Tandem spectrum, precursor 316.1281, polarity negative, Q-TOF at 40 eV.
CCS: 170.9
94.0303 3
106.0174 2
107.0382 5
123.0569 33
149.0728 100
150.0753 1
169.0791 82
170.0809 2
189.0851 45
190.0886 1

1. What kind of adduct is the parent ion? [M-H]-
2. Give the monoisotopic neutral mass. 317.1351
3. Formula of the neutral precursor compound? C14H18F3N3O2
4. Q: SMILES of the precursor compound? O=C(NCc1ncccc1O)C1CCCN(CC(F)(F)F)C1
